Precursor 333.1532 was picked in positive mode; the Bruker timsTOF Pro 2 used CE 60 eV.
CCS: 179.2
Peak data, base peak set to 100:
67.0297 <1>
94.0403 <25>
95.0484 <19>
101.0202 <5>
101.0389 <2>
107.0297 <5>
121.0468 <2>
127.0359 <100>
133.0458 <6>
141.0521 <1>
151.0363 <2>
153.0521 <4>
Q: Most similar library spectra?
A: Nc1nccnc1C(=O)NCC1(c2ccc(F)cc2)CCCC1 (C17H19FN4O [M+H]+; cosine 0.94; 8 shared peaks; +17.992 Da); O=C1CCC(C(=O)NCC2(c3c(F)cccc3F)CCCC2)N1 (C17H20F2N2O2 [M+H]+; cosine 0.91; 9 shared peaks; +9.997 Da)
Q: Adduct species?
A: [M+H]+
Q: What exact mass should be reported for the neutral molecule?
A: 332.1449
Q: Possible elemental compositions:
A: C17H18F2N4O (+3.2 ppm), C17H26F2S2 (+4.6 ppm), C12H24F3N2O3P (-5.2 ppm); 49 CHNOPSFCl formulas within 10 ppm
Q: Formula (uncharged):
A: C17H18F2N4O
Q: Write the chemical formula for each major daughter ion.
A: 153.0521 C9H7F2+, 127.0359 C7H5F2+, 107.0297 C7H4F+, 94.0403 C4H4N3+
Q: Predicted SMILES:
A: Nc1nccnc1C(=O)NCC1(c2c(F)cccc2F)CCCC1
